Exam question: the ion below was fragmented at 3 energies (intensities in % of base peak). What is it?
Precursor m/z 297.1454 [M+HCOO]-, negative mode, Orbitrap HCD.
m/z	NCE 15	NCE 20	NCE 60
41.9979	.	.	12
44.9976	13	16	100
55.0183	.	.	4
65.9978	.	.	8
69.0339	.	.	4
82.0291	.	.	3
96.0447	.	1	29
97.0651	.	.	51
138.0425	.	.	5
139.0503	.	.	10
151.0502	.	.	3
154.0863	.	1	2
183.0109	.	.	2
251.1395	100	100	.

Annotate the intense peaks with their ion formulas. 251.1395 C13H19N2O3-, 97.0651 C6H9O-, 96.0447 C5H6NO-, 41.9979 CNO-. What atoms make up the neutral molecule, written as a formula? C13H20N2O3. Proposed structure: Cc1noc(C)c1C(=O)NCC1(CO)CCCC1.
